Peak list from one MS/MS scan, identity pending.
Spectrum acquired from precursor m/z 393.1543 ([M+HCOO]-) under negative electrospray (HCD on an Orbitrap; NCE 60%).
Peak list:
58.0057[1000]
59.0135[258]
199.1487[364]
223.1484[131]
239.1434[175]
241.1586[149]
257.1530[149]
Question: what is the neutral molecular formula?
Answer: C19H24O6
Question: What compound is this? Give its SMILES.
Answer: C=C1CC23CC1CCC2C12OC(=O)C(C)(C(O)CC1O)C2C3C(=O)O
Question: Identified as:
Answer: Gibberellin A54
Question: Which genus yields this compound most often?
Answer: Gibberella
